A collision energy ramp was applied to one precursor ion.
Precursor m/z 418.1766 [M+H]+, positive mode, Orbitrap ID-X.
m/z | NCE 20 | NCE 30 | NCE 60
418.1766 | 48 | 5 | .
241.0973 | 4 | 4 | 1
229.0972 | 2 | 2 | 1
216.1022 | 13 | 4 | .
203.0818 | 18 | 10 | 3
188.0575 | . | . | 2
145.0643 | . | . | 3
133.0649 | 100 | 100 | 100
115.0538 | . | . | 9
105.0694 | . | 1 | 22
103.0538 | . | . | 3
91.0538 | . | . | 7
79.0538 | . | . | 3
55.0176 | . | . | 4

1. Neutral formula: C24H23N3O4
2. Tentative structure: COc1ccccc1-c1ccc(=O)n(C2CN(C(=O)C3OCCc4ccccc43)C2)n1
